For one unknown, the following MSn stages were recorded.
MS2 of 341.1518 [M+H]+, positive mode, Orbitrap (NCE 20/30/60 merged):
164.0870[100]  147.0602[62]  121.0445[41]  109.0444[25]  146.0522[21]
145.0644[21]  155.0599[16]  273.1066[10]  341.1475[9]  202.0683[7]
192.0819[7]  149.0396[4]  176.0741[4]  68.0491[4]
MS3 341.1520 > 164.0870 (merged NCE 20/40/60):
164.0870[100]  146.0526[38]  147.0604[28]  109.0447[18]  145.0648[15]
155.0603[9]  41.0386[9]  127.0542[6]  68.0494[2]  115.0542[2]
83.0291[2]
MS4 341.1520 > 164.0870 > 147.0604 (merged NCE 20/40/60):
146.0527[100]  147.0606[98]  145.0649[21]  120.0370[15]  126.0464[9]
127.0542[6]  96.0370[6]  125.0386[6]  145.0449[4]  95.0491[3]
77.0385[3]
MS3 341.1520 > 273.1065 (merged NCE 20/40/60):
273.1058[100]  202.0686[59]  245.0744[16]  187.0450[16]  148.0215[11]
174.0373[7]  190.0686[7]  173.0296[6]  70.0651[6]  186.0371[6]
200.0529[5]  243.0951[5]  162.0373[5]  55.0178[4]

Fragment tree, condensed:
C17H18FN6O+ -(C7H7N5O)-> C10H11FN+ -(H3N)-> C10H8F+
- MolecularFormula: C17H17FN6O
- Please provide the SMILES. Cn1cc(-c2cn(C(C(=O)NC3CC3)c3ccc(F)cc3)nn2)cn1
